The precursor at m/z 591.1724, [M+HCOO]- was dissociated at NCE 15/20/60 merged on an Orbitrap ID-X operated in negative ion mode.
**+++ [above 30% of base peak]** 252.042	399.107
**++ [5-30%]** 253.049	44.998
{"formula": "C27H30O12", "fragments": "253.049 C15H9O4-, 252.042 C15H8O4-, 44.998 CHO2-", "class": "Isoflavonoid O-glycosides", "smiles": "CC1OC(Oc2ccc(-c3coc4cc(OC5OC(C)C(O)C(O)C5O)ccc4c3=O)cc2)C(O)C(O)C1O", "main_genus": "Streptomyces"}
